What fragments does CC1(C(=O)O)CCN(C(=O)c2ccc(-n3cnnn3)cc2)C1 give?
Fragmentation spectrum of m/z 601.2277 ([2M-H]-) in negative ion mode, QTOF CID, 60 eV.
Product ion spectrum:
over 30% at m/z 228.1138 172.0513 160.0512 128.0717 [C6H10NO2-] 117.0460.
5 to 30% at m/z 300.1108 [C14H14N5O3-] 272.1048 201.1034.
up to 5% at m/z 146.0489 142.0401 116.0379.
